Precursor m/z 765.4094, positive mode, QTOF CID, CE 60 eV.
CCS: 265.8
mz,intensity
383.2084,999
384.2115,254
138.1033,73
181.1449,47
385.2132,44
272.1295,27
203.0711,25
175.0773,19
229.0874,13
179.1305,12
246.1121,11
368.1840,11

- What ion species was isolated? [2M+H]+
- Neutral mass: 382.2005
- Which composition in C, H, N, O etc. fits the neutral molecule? C21H26N4O3
- Functional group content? amide, methoxy, benzene ring, furan
- Inferred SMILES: COc1ccc2c(CC(=O)N3CCn4c(C(C)C)nnc4C3C)coc2c1C
